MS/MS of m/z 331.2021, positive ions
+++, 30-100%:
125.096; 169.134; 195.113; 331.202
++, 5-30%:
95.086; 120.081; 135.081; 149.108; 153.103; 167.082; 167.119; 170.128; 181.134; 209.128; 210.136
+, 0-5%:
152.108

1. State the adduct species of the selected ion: [M+H]+
2. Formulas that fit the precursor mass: C19H26N2O3 (+1.5 ppm), C15H30F3O2P (+3.9 ppm), C14H27ClN6O (+4.0 ppm); 25 CHNOPSFCl formulas within 10 ppm
3. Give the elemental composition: C19H26N2O3
4. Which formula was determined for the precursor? C19H27N2O3+
5. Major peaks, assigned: 210.136 C11H18N2O2+, 195.113 C10H15N2O2+, 181.134 C10H17N2O+, 169.134 C9H17N2O+, 167.082 C8H11N2O2+, 135.081 C9H11O+, 125.096 C8H13O+, 95.086 C7H11+
6. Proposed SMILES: COCC1(c2noc(COc3cc(C)cc(C)c3)n2)CCCCC1
7. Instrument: Bruker timsTOF Pro 2
8. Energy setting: 20 eV
9. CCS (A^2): 180.7
